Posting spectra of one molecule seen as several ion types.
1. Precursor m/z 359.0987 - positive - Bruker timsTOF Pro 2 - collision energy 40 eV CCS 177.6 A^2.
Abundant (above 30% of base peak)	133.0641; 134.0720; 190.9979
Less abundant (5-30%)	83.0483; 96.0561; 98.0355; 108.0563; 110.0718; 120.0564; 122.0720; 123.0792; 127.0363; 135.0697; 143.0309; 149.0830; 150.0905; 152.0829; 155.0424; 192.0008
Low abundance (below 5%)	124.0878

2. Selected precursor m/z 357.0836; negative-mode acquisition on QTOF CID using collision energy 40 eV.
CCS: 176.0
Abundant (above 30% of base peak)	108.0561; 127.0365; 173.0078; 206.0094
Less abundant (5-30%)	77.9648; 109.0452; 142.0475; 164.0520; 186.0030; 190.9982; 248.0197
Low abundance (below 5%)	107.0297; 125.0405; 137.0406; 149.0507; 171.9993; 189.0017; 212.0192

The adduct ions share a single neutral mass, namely 358.0914 from 359.0987 as [M+H]+; 358.0909 from 357.0836 as [M-H]-.
{"formula": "C14H16F2N4O3S", "fragments": "from the [M+H]+ precursor, 190.9979 C7H5F2O2S+, 127.0363 C7H5F2+, 110.0718 C5H8N3+, 96.0561 C4H6N3+, 83.0483 C5H7O+", "name": "2,3-difluoro-4-methyl-N-{[(2R,5S)-5-(1H-1,2,4-triazol-5-yl)oxolan-2-yl]methyl}benzene-1-sulfonamide", "smiles": "Cc1ccc(S(=O)(=O)NCC2CCC(c3ncn[nH]3)O2)c(F)c1F"}
